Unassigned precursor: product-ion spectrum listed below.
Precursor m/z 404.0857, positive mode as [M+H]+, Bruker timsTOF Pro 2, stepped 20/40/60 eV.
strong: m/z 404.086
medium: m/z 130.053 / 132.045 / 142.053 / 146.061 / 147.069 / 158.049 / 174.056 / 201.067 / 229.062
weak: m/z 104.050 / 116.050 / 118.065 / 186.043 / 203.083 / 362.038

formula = C17H17N5O3S2
smiles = CCCSc1nnc(NC(=O)c2nn(-c3ccc(OC)cc3)ccc2=O)s1
